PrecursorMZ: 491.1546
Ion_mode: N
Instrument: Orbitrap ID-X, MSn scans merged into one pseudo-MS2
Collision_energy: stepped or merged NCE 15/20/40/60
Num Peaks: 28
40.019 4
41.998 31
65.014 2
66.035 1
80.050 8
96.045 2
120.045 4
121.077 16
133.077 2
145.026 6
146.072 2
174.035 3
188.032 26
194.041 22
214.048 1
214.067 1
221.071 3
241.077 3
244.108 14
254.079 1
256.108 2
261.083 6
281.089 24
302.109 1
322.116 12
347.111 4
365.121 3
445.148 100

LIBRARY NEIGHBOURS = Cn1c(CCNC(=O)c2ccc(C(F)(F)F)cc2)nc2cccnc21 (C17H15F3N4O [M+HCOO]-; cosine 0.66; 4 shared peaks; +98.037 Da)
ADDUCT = [M+HCOO]-
CANDIDATE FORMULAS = C22H21F3N4O3 (-0.4 ppm), C17H30ClF3N4S2 (+2.6 ppm), C15H18F4N10O2 (+3.1 ppm); 117 CHNOPSFCl formulas within 5 ppm
FORMULA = C22H21F3N4O3
FRAGMENTS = 445.148 C22H20F3N4O3-; 121.077 C7H9N2-; 120.045 C7H6NO-; 80.050 C5H6N-; 41.998 CNO-
DIAGNOSTIC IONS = 41.998 = cyanate
SMILES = O=C(NCc1ccco1)c1cc(C2CCN(C(=O)c3cccc(C(F)(F)F)c3)CC2)[nH]n1
